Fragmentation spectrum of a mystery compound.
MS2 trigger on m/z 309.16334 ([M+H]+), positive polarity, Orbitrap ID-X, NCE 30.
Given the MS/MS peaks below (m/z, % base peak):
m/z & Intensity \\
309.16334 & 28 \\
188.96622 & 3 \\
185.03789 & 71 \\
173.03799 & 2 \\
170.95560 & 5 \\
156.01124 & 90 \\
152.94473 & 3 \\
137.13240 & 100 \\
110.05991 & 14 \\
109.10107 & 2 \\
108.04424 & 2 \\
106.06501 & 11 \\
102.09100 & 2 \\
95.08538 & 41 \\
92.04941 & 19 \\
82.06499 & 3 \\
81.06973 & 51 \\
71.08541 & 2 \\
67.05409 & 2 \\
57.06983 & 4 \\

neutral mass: 308.1558
precursor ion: C16H25N2O2S+
diagnostic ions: 57.06983 = butyl cation
formula: C16H24N2O2S
rdbe: 6
class: Benzene and substituted derivatives / Benzenesulfonamides
groups: aniline nitrogen, sulfonamide, benzene ring, pyrrolidine
smiles: C1C(C)(C)CC2CC1(C)CN2S(=O)(=O)c1cccc(N)c1
